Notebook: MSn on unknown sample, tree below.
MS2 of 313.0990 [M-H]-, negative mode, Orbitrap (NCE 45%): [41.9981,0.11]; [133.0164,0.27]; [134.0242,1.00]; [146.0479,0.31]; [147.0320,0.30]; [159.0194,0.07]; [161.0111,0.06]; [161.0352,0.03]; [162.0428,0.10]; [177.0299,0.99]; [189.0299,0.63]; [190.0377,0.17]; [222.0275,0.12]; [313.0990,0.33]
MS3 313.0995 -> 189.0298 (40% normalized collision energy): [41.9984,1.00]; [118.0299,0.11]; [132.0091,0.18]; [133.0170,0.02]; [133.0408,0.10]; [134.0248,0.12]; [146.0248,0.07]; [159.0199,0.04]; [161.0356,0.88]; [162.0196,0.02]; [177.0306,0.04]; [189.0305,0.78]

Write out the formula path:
C17H14FN2O3- -(C8H9F)-> C9H5N2O3-
MolecularFormula:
C17H15FN2O3
Structural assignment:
Fc1cccc(C(C)CNC(=O)c2cccc3[nH]c(=O)oc23)c1
